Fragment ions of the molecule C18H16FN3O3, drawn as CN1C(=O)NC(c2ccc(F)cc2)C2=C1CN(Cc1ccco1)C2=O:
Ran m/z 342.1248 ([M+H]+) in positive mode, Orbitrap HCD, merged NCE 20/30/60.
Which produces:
LOW: 342.1247 [C18H17FN3O3+]. MID: 42.0336 [C2H4N+]; 53.0383 [C4H5+]; 83.0600 [C4H7N2+]. HIGH: 81.0332 [C5H5O+]; 231.0928 [C13H12FN2O+]; 274.0985 [C14H13FN3O2+].
